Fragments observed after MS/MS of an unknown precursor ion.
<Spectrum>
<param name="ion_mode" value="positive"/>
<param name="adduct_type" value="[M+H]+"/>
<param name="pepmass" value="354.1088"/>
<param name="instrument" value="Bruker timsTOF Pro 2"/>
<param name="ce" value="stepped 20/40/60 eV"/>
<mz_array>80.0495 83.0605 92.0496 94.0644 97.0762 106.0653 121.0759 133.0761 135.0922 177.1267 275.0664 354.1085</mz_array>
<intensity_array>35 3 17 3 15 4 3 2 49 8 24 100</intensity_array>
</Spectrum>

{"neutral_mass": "353.1010", "precursor_ion": "C16H18F2N3O2S+", "fragments": "275.0664 C11H13F2N2O2S+, 135.0922 C8H11N2+, 80.0495 C5H6N+", "formula": "C16H17F2N3O2S", "rdbe": "9", "groups": "tertiary amine, sulfonamide, benzene ring, pyridine, piperazine, aryl fluoride", "smiles": "O=S(=O)(c1ccc(F)cc1F)N1CCN(Cc2ccncc2)CC1", "name": "1-(2,4-difluorobenzenesulfonyl)-4-[(pyridin-4-yl)methyl]piperazine"}
